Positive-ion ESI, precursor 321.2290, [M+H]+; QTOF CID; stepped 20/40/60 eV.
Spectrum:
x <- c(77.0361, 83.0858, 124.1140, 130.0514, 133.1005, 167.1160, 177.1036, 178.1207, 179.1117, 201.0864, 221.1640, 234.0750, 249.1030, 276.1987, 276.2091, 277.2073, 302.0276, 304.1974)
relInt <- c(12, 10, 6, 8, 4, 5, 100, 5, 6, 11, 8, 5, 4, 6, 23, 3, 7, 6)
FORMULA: C17H28N4O2
SMILES: CCC(NC(=O)c1cc(C2CCCCC2)n[nH]1)(C(N)=O)C(C)C
NAME: 2-[(3-cyclohexyl-1H-pyrazol-5-yl)formamido]-2-ethyl-3-methylbutanamide
